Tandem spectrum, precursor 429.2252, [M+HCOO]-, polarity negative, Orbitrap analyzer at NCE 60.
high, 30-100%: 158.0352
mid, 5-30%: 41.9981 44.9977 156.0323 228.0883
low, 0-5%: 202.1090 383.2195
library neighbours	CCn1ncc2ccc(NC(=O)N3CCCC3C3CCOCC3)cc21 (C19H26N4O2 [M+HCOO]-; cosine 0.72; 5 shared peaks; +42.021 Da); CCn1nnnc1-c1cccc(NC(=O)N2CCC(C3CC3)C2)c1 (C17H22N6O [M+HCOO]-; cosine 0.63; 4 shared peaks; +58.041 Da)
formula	C20H28N6O2
precursor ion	C21H29N6O4-
fragments	228.0883 C11H10N5O-; 41.9981 CNO-
diagnostic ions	41.9981 = cyanate
smiles	CN(C)c1ncn(-c2cccc(NC(=O)N3CCC(C4CCOCC4)C3)c2)n1
